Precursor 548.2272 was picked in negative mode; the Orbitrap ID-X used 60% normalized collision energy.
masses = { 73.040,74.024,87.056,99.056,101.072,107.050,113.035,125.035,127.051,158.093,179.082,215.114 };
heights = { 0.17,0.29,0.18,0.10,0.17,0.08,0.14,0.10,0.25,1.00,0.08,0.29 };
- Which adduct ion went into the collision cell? [M+Cl]-
- Which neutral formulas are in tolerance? C18H40Cl2F3N7O2 (+1.0 ppm), C26H35N5O6 (-1.8 ppm), C21H38ClF6N3O2 (+4.1 ppm); 97 CHNOPSFCl formulas within 5 ppm
- Molecular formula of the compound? C26H35N5O6
- Identify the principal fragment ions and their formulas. 215.114 C8H15N4O3-, 158.093 C6H12N3O2-, 127.051 C5H7N2O2-
- Rings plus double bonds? 12
- Class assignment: Carboxylic acids and derivatives / Amino acids, peptides, and analogues
- Contained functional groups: amide, phenol, alcohol, primary amine, benzene ring
- Tentative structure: CC(NC(=O)C(N)Cc1ccc(O)cc1)C(=O)NCC(=O)N(C)C(Cc1ccccc1)C(=O)NCCO
- Assigned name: DAMGO
